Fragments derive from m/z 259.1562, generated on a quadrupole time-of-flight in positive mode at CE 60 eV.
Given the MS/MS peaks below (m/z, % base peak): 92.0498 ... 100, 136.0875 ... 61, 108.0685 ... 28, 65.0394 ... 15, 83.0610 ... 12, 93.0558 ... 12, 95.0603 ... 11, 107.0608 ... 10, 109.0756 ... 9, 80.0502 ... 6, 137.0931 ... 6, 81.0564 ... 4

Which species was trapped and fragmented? [M+H]+
Neutral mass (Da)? 258.1481
Composition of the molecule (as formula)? C14H18N4O
Please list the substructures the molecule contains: alcohol; aniline nitrogen; pyridine; pyrimidine
Structure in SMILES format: n1c(N(CCO)Cc2cccnc2)cc(C)nc1C
